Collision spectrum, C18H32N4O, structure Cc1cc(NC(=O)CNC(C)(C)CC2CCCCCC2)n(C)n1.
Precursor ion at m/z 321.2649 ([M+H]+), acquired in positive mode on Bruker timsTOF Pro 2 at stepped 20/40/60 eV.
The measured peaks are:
83.0859 → 2
95.0606 → 2
97.0638 → 4
97.1016 → 6
112.0874 → 70
124.0876 → 9
152.0823 → 2
169.1093 → 100
321.2656 → 7
Collision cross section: 186.0
